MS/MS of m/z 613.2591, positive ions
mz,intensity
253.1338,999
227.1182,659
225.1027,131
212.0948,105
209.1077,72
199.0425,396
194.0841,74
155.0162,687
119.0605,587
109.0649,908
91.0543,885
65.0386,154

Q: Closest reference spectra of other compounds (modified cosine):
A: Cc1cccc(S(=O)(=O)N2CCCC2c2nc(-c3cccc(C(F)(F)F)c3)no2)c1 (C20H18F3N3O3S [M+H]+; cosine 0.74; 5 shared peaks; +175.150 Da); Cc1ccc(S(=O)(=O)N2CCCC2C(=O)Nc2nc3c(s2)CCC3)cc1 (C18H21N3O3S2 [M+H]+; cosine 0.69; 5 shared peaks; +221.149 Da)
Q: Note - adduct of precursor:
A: [M+H]+
Q: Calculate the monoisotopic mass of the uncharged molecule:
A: 612.2505
Q: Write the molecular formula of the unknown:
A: C32H40N2O8S
Q: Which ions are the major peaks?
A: 253.1338 C16H17N2O+; 155.0162 C7H7O2S+; 91.0543 C7H7+
Q: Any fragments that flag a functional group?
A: 91.0543 = benzyl/tropylium
Q: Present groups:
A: carbamate; benzene ring; pyridine
Q: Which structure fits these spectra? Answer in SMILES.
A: Cc1ccc(S(=O)(=O)OCCOCCOCCOc2ccc(C=Cc3ccc(N(C)C(=O)OC(C)(C)C)cc3)cn2)cc1
Q: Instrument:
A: Orbitrap ID-X
Q: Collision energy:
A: NCE 60
